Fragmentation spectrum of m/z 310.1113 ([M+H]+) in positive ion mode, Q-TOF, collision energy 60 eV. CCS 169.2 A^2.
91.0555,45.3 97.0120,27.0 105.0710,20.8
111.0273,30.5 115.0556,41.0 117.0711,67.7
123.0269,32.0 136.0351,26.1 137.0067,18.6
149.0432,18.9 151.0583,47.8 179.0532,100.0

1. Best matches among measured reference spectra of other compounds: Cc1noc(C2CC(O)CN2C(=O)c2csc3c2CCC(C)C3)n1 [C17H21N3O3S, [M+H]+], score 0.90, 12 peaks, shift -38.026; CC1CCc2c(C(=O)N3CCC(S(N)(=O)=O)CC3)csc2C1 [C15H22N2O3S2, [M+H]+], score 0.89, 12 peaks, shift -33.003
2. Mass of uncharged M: 309.1035
3. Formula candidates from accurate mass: C14H17FN3O2P (-0.7 ppm), C15H19NO4S (+1.8 ppm), C18H16ClN3 (+2.4 ppm), C10H20ClN5O2S (+4.5 ppm); 42 CHNOPSFCl formulas within 10 ppm
4. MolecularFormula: C15H19NO4S
5. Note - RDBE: 7
6. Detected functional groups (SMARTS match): carboxylic acid; amide; morpholine; thiophene
7. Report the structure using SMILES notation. CC1CCc2c(C(=O)N3CCOC(C(=O)O)C3)csc2C1
8. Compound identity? 4-(6-methyl-4,5,6,7-tetrahydro-1-benzothiophene-3-carbonyl)morpholine-2-carboxylic acid
